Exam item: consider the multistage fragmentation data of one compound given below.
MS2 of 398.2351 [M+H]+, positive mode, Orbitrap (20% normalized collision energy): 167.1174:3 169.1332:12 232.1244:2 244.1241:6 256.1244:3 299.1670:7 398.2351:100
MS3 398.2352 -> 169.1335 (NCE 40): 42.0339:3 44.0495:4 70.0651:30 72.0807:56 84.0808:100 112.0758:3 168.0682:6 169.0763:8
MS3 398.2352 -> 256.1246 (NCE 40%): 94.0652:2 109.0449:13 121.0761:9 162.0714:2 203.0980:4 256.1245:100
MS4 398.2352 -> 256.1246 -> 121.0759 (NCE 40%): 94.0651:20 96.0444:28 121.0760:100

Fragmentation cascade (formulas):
C22H29FN5O+ -(C13H12FN3)-> C9H17N2O+
C22H29FN5O+ -(C7H14N2O)-> C15H15FN3+ -(C8H6FN)-> C7H9N2+
1. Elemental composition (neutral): C22H28FN5O
2. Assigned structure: O=C(CN1CCCN(c2ccnc(Cc3ccc(F)cc3)n2)CC1)N1CCCC1
